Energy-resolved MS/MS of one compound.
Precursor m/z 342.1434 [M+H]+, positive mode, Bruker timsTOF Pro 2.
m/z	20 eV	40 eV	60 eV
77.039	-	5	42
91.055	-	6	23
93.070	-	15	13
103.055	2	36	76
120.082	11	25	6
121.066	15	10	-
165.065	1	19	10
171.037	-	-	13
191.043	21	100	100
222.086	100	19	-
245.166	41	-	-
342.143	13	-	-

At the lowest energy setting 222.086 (C8H11F3N3O+) is the base peak; at the highest, 191.043 (C7H6F3N2O+) is.
- Molecular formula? C16H18F3N3O2
- Top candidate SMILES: n1c(C)c(C(=O)N(C)C(CO)c2ccccc2)cn1CC(F)(F)F
- Which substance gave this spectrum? N-(2-hydroxy-1-phenylethyl)-N,3-dimethyl-1-(2,2,2-trifluoroethyl)-1H-pyrazole-4-carboxamide
